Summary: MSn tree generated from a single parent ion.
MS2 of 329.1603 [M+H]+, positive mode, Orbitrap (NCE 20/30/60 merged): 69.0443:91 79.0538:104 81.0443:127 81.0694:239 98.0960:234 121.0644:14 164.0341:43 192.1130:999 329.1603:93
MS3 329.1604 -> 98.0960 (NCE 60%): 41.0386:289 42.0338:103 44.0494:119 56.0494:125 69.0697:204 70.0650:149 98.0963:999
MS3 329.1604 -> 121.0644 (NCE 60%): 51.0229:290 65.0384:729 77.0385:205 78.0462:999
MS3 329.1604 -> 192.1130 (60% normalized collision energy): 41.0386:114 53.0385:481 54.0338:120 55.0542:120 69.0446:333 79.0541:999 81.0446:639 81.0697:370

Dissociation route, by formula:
C17H21N4O3+ -(C11H9N3O3)-> C6H12N+
C17H21N4O3+ -(C7H7NO2)-> C10H14N3O+
Question: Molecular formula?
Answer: C17H20N4O3
Question: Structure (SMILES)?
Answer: O=C(Nc1ccc2c(c1)OCO2)N1CCC(Cn2cccn2)CC1
